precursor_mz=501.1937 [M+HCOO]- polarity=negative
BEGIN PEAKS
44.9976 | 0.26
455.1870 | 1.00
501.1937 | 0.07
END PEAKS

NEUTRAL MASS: 456.1944
CANDIDATE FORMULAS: C14H30ClFN10O2S (+1.9 ppm), C22H28N6O3S (+2.5 ppm), C14H33ClN10OS2 (-3.0 ppm); 100 CHNOPSFCl formulas within 5 ppm
FORMULA: C22H28N6O3S
PRECURSOR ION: C23H29N6O5S-
FRAGMENTS: 455.1870 C22H27N6O3S-
NEUTRAL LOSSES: CH2O2 (formic acid from the adduct) to 455.1870
NAME: 1-{[1-(BUTAN-2-YL)-1H-1,2,3-BENZOTRIAZOL-5-YL]SULFONYL}-N-[(PYRIDIN-3-YL)METHYL]PIPERIDINE-4-CARBOXAMIDE
SMILES: CCC(C)n1nnc2cc(S(=O)(=O)N3CCC(C(=O)NCc4cccnc4)CC3)ccc21
INSTRUMENT: Orbitrap ID-X
COLLISION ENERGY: 15% (normalized)
